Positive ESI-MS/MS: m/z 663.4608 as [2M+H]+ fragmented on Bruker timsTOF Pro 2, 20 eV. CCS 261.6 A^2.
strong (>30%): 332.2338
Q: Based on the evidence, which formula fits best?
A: C19H29N3O2
Q: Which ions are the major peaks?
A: 332.2338 C19H30N3O2+
Q: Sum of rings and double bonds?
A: 7
